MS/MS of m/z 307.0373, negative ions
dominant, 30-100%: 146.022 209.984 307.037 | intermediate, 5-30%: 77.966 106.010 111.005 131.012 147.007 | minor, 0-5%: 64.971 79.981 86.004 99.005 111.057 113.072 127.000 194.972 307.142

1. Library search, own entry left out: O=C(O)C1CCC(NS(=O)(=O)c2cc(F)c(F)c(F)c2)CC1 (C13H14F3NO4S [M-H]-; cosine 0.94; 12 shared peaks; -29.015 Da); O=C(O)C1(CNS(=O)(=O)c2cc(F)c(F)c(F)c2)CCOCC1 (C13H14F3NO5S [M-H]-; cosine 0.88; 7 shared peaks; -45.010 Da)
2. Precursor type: [M-H]-
3. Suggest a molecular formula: C11H11F3N2O3S
4. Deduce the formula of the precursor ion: C11H10F3N2O3S-
5. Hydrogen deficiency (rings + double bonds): 6
6. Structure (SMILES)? CN1CC(NS(=O)(=O)c2cc(F)c(F)c(F)c2)CC1=O
7. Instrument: Bruker timsTOF Pro 2
8. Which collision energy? 20/40/60 eV combined
9. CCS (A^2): 160.2
